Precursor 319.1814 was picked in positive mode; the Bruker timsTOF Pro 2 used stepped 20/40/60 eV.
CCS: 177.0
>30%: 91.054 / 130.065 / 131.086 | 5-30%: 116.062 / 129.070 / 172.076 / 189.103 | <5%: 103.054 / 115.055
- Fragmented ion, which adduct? [M+H]+
- Deduce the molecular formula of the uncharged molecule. C21H22N2O
- Connectivity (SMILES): O=C(CCc1c[nH]c2ccccc12)NC1CCCc2ccccc21
